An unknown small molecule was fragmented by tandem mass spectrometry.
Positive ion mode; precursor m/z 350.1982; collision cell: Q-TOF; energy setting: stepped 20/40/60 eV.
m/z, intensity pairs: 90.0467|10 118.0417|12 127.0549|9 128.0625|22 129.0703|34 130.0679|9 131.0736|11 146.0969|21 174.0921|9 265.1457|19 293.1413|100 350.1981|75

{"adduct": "[M+H]+", "formula": "C20H23N5O", "smiles": "CCc1nnc(NCc2ccc(C(=O)NC3CC3)cc2)c(C#N)c1CC", "name": "4-{[(4-cyano-5,6-diethylpyridazin-3-yl)amino]methyl}-N-cyclopropylbenzamide"}
